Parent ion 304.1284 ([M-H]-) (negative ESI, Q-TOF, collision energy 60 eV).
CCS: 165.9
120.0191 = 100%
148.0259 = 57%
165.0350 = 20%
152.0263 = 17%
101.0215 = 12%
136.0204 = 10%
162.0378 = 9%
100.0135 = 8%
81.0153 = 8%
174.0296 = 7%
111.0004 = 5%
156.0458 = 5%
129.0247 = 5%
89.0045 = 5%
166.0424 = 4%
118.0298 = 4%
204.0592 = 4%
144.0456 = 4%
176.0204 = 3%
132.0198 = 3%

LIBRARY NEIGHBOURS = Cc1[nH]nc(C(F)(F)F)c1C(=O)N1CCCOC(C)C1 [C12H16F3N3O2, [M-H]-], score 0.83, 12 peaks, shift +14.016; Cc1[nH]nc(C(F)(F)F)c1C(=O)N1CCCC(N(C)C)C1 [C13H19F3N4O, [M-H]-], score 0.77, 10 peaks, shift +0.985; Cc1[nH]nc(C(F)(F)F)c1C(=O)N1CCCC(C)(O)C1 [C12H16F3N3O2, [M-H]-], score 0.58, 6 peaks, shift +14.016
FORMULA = C13H18F3N3O2
GROUPS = amide, morpholine, pyrazole, trifluoromethyl
SMILES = CCCC1CN(C(=O)c2c(C(F)(F)F)n[nH]c2C)CCO1
